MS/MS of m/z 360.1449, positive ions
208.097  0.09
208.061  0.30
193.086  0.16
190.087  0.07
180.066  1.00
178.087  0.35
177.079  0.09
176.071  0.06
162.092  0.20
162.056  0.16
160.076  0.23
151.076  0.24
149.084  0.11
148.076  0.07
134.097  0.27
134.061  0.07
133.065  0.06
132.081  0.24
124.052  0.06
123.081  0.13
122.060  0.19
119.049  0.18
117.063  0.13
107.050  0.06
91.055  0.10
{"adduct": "[M+H]+", "neutral_mass": "359.1369", "formula": "C19H21NO6", "fragments": "208.061 C10H10NO4+; 180.066 C9H10NO3+; 178.087 C10H12NO2+; 162.092 C10H12NO+; 160.076 C10H10NO+; 151.076 C9H11O2+; 134.097 C9H12N+; 132.081 C9H10N+", "rdbe": "10", "smiles": "COc1ccc(OC(C)C(=O)Nc2ccc(OCC(=O)O)cc2C)cc1", "instrument": "Bruker timsTOF Pro 2", "collision_energy": "40 eV", "ccs": "193.3"}
